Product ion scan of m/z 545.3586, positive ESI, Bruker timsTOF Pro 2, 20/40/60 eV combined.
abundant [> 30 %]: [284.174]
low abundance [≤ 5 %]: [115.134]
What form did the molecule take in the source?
[2M+Na]+
Proposed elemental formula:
C15H23N3O
Report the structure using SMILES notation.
CCC1(CC)CN(C(=O)C2CCc3cn[nH]c3C2)C1
